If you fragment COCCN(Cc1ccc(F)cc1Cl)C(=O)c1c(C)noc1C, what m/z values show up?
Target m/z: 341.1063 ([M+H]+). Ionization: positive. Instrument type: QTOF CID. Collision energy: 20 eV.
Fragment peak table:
124.040 : 13.4, 143.006 : 100.0 (C7H5ClF+), 240.059 : 8.7, 309.081 : 10.3 (C15H15ClFN2O2+), 341.107 : 16.1 (C16H19ClFN2O3+)
